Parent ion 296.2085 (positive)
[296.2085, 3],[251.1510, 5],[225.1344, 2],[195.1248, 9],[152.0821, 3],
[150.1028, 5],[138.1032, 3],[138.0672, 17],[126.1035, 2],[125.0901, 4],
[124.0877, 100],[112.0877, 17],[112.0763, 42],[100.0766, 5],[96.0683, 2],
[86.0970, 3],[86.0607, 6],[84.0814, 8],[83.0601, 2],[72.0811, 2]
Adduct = [M+H]+
Neutral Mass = 295.2008
Candidate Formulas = C14H25N5O2 (+1.3 ppm), C11H26FN5O3 (-2.5 ppm), C12H30N3O3P (-4.3 ppm), C13H30ClN3O2 (-4.8 ppm), C12H24F3N5 (+9.6 ppm); 7 CHNOPSFCl formulas within 10 ppm
Formula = C14H25N5O2
Fragments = 138.0672 C6H8N3O+; 124.0877 C6H10N3+; 112.0763 C6H10NO+
Smiles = Cc1cc(NC(=O)CN2CCOC(CN(C)C)C2)n(C)n1
Instrument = Bruker timsTOF Pro 2
Collision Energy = 40 eV
Ccs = 173.0
